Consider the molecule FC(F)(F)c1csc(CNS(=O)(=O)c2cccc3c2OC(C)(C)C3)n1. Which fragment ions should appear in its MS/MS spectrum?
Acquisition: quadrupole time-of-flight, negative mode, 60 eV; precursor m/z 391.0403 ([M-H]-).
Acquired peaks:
abundant at m/z 81.9761 [C3NS-].
less abundant at m/z 131.9724 [C4F2NS-] 151.9786 [C4HF3NS-].
low abundance at m/z 88.0008.
